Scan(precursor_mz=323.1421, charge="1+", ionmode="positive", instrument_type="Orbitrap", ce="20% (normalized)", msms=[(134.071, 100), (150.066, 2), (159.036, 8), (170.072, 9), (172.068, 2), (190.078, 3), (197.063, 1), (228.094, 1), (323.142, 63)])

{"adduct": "[M+H]+", "formula": "C14H16F2N6O", "groups": "amide; pyrazole", "smiles": "CN(C(=O)c1cn(C)nc1C(F)F)C1CN(c2cnccn2)C1"}
